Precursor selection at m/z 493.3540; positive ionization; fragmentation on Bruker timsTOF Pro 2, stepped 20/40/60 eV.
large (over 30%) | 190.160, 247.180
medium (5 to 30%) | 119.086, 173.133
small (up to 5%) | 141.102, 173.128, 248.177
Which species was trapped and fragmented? [2M+H]+. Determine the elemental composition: C15H22N2O. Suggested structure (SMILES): Cc1cccc(C2CCCCN2C(=O)CN)c1C.
